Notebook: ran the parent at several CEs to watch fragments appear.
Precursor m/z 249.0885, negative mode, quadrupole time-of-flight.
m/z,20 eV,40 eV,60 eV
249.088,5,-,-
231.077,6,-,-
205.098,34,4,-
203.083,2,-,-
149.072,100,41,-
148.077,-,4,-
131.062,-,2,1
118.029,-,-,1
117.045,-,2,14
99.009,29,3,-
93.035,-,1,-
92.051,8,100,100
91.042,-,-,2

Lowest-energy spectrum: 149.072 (C8H9N2O-) on top. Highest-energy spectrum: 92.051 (C6H6N-) on top.
Q: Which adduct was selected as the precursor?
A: [M-H]-
Q: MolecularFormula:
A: C12H14N2O4
Q: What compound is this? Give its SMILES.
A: CNC(=O)c1ccc(NC(=O)CCC(=O)O)cc1
